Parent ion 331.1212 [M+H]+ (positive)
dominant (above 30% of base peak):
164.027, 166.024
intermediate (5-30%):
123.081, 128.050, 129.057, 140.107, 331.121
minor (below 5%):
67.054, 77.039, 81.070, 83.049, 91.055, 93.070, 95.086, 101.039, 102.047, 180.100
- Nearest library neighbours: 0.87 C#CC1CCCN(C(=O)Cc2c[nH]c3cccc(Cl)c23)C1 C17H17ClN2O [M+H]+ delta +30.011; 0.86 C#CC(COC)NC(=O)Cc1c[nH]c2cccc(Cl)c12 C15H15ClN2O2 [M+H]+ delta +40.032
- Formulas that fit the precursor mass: C18H19ClN2O2 (+1.3 ppm), C9H18N10S2 (-5.5 ppm), C13H19FN4O3S (-6.9 ppm), C11H22O11 (-6.9 ppm), C9H20F2N6OS2 (+9.4 ppm); 66 CHNOPSFCl formulas within 10 ppm
- Which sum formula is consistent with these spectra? C18H19ClN2O2
- Assigned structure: c1cc(Cl)c2c(CC(=O)NC(C#C)C3CCOCC3)c[nH]c2c1
- MS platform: Bruker timsTOF Pro 2
- Energy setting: stepped 20/40/60 eV
- CCS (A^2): 171.1
